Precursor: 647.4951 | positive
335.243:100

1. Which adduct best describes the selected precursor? [2M+Na]+
2. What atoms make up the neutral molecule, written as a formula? C16H32N4O2
3. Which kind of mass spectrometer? Bruker timsTOF Pro 2
4. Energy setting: 20 eV
5. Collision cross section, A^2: 263.4
